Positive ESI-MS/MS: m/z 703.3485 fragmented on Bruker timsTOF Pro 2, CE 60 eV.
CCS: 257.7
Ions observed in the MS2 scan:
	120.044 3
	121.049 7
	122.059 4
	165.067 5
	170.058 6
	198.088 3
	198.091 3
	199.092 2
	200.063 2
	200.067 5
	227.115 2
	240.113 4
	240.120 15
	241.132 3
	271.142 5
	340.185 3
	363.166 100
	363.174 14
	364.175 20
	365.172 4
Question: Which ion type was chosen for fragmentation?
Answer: [2M+Na]+
Question: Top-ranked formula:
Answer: C20H24N2O3
Question: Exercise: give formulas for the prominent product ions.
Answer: 271.142 C14H20N2NaO2+; 198.091 C13H12NO+; 170.058 C9H9NNaO+; 122.059 C7H8NO+
Question: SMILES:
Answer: N(Cc1ccccc1COc1ccccc1)C(=O)C1CN(C)CCO1
